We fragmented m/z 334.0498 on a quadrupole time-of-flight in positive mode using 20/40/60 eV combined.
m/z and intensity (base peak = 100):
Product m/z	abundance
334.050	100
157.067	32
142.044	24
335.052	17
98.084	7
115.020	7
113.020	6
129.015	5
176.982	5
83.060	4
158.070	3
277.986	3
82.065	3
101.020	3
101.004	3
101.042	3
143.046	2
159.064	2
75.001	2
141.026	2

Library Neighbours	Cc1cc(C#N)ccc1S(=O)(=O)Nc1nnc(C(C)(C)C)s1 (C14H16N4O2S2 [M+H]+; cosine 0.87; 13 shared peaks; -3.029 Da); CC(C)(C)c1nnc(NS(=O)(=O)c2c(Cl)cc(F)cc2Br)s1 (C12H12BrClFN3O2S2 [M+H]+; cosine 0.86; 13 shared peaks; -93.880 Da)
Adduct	[M+H]+
Candidate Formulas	C12H13F2N3O2S2 (+2.4 ppm), C12H16NO6PS (-3.2 ppm), C14H18Cl2NO2P (-8.1 ppm), C11H15N3O5S2 (-8.4 ppm), C12H10F3N3O3S (+9.1 ppm); 91 CHNOPSFCl formulas within 10 ppm
Formula	C12H13F2N3O2S2
Fragments	142.044 C5H8N3S+
Smiles	CC(C)(C)c1nnc(NS(=O)(=O)c2c(F)cccc2F)s1
